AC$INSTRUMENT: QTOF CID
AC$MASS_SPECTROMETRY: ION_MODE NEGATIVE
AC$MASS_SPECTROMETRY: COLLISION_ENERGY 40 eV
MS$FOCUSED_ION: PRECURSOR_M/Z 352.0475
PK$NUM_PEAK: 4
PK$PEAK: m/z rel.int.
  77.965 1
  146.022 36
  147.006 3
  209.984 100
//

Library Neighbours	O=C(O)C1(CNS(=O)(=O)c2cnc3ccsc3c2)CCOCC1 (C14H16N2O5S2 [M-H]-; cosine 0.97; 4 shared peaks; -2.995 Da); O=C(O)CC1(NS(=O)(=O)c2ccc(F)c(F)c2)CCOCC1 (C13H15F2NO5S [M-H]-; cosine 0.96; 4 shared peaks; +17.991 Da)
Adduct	[M-H]-
Formula	C13H14F3NO5S
Rdbe	6
Smiles	O=C(O)C1(CNS(=O)(=O)c2cc(F)c(F)c(F)c2)CCOCC1
Name	4-[(3,4,5-trifluorobenzenesulfonamido)methyl]oxane-4-carboxylic acid
